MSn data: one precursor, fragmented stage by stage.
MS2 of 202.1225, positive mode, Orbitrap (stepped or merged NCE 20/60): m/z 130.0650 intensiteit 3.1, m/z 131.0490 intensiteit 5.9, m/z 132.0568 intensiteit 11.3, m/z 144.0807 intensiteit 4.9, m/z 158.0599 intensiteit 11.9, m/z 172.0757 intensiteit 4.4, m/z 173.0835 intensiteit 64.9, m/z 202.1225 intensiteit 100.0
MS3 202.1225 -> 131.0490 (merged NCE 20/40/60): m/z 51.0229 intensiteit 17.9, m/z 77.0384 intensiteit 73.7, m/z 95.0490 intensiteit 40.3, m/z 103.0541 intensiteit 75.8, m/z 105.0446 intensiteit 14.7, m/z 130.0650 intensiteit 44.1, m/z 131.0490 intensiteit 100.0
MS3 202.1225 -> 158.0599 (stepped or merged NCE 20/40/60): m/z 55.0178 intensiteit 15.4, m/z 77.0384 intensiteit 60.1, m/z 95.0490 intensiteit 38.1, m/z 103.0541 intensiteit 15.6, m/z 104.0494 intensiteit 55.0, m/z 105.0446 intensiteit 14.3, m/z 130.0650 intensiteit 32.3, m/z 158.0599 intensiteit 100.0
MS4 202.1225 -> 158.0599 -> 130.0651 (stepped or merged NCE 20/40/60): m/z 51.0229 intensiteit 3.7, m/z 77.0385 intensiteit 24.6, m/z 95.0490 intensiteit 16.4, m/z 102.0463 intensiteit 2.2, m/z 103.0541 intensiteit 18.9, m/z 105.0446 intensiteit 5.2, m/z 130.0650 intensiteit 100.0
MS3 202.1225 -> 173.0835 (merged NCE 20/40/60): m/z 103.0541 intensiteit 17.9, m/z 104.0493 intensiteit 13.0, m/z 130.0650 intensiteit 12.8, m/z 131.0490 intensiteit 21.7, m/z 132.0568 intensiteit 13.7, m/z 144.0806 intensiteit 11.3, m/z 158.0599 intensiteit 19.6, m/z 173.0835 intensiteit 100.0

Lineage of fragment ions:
C13H16NO+ -(C3H8)-> C10H8NO+ -(CO)-> C9H8N+
C13H16NO+ -(C2H5)-> C11H11NO+
1. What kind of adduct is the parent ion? [M+H]+
2. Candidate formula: C13H15NO
3. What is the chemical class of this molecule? Quinolines and derivatives
4. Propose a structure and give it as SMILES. CCCc1cc(=O)c2ccccc2n1C
5. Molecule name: Leptomerine
6. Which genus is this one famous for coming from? Haplophyllum
